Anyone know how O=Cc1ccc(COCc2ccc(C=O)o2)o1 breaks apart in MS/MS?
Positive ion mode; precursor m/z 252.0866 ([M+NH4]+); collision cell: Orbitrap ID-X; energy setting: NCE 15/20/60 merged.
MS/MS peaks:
```text
mass=235.0601 int=34 annotation=C12H11O5+
mass=207.0652 int=21 annotation=C11H11O4+
mass=177.0545 int=13 annotation=C10H9O3+
mass=109.0281 int=100 annotation=C6H5O2+
mass=81.0332 int=86 annotation=C5H5O+
mass=53.0384 int=23 annotation=C4H5+
```
